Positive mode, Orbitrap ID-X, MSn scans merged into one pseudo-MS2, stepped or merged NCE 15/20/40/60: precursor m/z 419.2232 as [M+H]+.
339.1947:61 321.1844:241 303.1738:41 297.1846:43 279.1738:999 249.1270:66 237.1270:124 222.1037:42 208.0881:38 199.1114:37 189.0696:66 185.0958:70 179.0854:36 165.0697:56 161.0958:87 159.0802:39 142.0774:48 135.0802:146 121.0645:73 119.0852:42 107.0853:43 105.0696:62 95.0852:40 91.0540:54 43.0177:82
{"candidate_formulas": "C24H31FO5 (+0.9 ppm), C11H32FN10O2PS (+1.7 ppm), C16H35FN2O7S (+2.4 ppm), C14H32F2N6O4S (-3.5 ppm), C18H33F3O7 (-4.6 ppm); 50 CHNOPSFCl formulas within 5 ppm", "formula": "C24H31FO5", "class": "Pregnane steroids", "groups": "ester, ketone, alcohol, steroid-type tetracycle", "smiles": "CC(=O)OC1(C(C)=O)CCC2C3CC(C)C4=CC(=O)C=CC4(C)C3(F)C(O)CC21C", "name": "Fluorometholone acetate"}
